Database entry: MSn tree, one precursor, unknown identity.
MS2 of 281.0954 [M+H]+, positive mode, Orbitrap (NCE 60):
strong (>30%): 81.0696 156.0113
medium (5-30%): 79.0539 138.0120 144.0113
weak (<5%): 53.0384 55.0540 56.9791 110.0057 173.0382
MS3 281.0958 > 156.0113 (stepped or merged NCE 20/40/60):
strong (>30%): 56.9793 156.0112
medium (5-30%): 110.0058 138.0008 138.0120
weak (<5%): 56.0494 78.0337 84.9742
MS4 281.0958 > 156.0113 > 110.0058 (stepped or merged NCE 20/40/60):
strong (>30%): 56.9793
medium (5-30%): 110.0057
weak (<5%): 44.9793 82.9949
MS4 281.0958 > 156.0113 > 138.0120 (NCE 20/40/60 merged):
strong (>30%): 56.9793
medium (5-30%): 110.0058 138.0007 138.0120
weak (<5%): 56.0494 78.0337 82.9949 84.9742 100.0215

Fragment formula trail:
C13H17N2O3S+ -(C7H11NO)-> C6H6NO2S+ -(CH2O2)-> C5H4NS+
Question: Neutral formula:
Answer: C13H16N2O3S
Question: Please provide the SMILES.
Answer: C1=CCC(C(=O)NCCc2nc(C(=O)O)cs2)CC1
